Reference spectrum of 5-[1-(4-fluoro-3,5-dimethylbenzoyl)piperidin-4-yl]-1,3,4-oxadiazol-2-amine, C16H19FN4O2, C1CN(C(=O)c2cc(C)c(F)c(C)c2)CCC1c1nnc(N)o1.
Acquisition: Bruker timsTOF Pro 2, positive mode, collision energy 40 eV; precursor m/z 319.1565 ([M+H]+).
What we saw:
"mass","Relative intensity","Annotation"
"77.039","3",""
"103.055","6",""
"123.061","37","C8H8F+"
"151.056","100","C9H8FO+"
